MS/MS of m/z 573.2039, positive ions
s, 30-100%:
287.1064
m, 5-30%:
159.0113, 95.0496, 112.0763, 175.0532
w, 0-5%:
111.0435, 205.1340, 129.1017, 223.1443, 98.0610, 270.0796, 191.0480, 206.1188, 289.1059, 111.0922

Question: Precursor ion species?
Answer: [2M+H]+
Question: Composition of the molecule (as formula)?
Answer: C12H18N2O4S
Question: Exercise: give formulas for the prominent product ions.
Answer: 159.0113 C6H7O3S+, 112.0763 C6H10NO+, 95.0496 C6H7O+
Question: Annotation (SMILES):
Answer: Cc1cc(S(=O)(=O)NCC2(C)CCC(=O)N2)c(C)o1
Question: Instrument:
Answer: Bruker timsTOF Pro 2
Question: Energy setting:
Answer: 40 eV
Question: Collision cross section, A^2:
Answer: 228.4
